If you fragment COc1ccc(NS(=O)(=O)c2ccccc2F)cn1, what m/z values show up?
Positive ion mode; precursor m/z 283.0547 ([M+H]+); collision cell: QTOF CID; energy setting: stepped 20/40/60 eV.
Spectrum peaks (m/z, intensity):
# ProductMz INTENSITY Ion
1 81.045 180 C4H5N2+
2 82.029 217
3 109.040 1000 C5H5N2O+
4 123.056 35
5 124.064 529
6 283.056 876 C12H12FN2O3S+
